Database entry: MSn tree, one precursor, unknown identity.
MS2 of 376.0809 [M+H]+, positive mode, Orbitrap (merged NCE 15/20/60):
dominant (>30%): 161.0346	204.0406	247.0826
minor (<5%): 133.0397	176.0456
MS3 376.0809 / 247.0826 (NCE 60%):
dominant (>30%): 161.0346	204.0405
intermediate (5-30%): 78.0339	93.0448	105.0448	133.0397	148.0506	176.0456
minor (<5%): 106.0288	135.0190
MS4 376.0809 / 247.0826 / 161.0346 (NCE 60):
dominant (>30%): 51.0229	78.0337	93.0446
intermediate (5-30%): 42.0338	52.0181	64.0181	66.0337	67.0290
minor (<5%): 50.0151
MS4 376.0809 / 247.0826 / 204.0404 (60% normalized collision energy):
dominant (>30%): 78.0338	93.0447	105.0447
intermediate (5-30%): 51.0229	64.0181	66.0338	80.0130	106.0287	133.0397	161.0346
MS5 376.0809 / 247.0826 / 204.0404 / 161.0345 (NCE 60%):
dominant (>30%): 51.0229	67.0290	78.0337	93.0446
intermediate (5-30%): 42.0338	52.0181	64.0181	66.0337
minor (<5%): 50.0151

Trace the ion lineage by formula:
C16H15ClN5O4+, minus C5H4ClNO gives C11H11N4O3+, minus C3H6N2O gives C8H5N2O2+
C16H15ClN5O4+, minus C5H4ClNO gives C11H11N4O3+, minus C2H5N gives C9H6N3O3+, minus CHNO gives C8H5N2O2+
{"formula": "C16H14ClN5O4", "smiles": "Cn1c(=O)[nH]c(=O)c2cc(C(=O)NCCOc3ncccc3Cl)cnc21"}
